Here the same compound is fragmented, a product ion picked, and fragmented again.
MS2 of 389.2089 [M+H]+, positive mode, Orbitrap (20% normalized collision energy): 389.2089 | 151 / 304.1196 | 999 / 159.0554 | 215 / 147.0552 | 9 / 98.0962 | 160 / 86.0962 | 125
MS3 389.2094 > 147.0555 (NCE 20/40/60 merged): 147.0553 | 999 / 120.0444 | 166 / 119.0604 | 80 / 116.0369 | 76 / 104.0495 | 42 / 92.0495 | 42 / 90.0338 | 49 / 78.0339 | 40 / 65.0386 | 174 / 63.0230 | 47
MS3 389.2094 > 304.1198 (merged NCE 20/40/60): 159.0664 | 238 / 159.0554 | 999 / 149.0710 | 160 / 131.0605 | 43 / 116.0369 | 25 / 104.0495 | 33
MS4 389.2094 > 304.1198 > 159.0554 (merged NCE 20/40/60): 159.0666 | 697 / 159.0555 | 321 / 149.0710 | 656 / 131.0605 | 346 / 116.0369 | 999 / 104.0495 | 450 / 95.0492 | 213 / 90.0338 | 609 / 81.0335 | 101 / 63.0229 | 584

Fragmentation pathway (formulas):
C22H25N6O+ -(C14H18N4)-> C8H7N2O+
C22H25N6O+ -(C5H11N)-> C17H14N5O+ -(C8H7N3)-> C9H7N2O+
FORMULA: C22H24N6O
SMILES: C1CCN(Cc2nc3ccc(NC(=O)c4ccc5c(cnn5C)c4)cc3[nH]2)C1C
